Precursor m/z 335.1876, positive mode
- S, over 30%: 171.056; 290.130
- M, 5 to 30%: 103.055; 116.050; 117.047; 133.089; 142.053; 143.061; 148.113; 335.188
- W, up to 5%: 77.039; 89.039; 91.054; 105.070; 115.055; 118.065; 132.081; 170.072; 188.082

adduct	[M+H]+
formula	C20H22N4O
diagnostic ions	91.054 = benzyl/tropylium
groups	amide, tertiary amine, benzene ring, pyrazole
smiles	c1(C(CN(C)C)NC(=O)c2ccc(-n3cccn3)cc2)ccccc1
instrument	Bruker timsTOF Pro 2
collision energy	20/40/60 eV combined
ccs	189.8
